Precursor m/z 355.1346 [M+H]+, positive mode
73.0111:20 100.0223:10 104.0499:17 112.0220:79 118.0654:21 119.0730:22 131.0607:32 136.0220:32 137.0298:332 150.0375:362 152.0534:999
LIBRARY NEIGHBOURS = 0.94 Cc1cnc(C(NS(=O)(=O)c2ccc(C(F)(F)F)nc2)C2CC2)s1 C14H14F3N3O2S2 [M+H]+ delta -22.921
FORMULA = C17H18N6OS
FRAGMENTS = 152.0534 C8H10NS+; 150.0375 C8H8NS+; 137.0298 C7H7NS+; 136.0220 C7H6NS+; 112.0220 C5H6NS+
GROUPS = amide, benzene ring, thiazole
SMILES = Cc1cnc(C(NC(=O)Cc2ccc(-n3cnnn3)cc2)C2CC2)s1
INSTRUMENT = Bruker timsTOF Pro 2
COLLISION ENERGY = stepped 20/40/60 eV
CCS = 189.6
